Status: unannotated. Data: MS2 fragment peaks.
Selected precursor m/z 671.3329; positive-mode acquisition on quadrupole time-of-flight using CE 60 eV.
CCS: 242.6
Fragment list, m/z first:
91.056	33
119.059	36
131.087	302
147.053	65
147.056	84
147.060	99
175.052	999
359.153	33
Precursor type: [2M+H]+
Neutral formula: C20H21N3O2
Elucidated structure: O=C(Cn1ccc(C)c(C#N)c1=O)N(C)C1CCCc2ccccc21
